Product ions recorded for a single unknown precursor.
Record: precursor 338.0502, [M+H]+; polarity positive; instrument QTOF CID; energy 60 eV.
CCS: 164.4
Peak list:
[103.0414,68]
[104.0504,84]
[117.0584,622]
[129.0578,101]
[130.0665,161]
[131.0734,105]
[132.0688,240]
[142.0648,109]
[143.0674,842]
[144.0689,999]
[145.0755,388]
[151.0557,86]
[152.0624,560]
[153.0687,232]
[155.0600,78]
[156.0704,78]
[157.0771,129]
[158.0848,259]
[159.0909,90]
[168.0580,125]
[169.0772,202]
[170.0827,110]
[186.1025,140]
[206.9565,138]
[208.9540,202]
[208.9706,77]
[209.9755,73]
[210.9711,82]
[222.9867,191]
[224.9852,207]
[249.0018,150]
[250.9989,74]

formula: C14H16BrN3O2
rdbe: 8
smiles: CC(O)C(=O)N1CCN(c2ccc(Br)cc2C#N)CC1
name: 5-bromo-2-[4-(2-hydroxypropanoyl)piperazin-1-yl]benzonitrile
